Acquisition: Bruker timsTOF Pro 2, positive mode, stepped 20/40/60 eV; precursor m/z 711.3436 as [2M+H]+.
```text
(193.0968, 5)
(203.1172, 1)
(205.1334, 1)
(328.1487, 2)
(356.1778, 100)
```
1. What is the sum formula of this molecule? C20H22FN3O2
2. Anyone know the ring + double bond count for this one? 11
3. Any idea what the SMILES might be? O=C(c1cncc(N2CCOCC2)c1)N(Cc1ccccc1F)C1CC1
